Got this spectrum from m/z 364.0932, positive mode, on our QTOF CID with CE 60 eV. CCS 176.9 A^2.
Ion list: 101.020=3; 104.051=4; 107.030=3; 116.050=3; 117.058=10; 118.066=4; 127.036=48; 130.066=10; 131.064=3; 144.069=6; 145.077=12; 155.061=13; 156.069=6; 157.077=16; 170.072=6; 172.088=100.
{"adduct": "[M+H]+", "fragments": "127.036 C7H5F2+", "formula": "C17H15F2N3O2S", "smiles": "O=S(=O)(Cc1ccc(F)cc1F)NCc1ccccc1-n1ccnc1"}
